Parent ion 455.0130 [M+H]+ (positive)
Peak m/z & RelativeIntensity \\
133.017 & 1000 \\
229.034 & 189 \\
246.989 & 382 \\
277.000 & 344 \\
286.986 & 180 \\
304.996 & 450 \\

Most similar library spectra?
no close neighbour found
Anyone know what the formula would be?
C18H15ClN2O6S2
What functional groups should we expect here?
ketone, sulfonamide, benzene ring, thiophene, aryl chloride
Structure, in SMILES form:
Cc1cc2c(cc1CC(=O)c1sccc1S(=O)(=O)Nc1onc(C)c1Cl)OCO2
Library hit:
Sitaxsentan
MS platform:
Orbitrap ID-X
Which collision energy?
NCE 20%
